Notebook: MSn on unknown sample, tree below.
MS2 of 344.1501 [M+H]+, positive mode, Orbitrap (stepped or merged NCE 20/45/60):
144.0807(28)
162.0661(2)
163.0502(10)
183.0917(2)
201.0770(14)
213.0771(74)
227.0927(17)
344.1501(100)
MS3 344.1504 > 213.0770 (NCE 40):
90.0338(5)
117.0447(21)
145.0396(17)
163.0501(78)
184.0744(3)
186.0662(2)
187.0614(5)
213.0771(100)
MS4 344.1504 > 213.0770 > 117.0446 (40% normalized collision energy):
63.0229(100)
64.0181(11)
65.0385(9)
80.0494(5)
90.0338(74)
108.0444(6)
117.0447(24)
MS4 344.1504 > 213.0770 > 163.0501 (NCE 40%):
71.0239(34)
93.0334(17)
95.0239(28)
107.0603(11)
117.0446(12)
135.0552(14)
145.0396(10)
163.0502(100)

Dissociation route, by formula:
C20H18N5O+ -(C9H9N)-> C11H9N4O+
1. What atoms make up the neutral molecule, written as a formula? C20H17N5O
2. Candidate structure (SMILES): c1coc(-c2ccnc3nc(CCCc4c[nH]c5ccccc45)nn23)c1
